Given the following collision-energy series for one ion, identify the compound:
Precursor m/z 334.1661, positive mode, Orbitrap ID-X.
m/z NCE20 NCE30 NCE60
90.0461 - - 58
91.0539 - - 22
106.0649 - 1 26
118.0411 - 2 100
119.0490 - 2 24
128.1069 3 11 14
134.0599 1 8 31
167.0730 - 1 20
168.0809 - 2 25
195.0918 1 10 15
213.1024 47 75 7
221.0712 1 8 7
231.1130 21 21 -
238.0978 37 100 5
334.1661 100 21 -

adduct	[M+H]+
formula	C19H19N5O
smiles	O=C(NN=Cc1cccnc1)c1cccc(Cn2nc(C)cc2C)c1
